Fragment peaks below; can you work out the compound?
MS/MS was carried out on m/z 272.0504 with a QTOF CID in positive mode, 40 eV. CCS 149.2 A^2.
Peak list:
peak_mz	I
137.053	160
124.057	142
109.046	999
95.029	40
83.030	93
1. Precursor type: [M+H]+
2. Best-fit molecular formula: C10H10FN3O3S
3. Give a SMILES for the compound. Cc1nc(NS(=O)(=O)Cc2cccc(F)c2)no1
4. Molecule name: 1-(3-fluorophenyl)-N-(5-methyl-1,2,4-oxadiazol-3-yl)methanesulfonamide
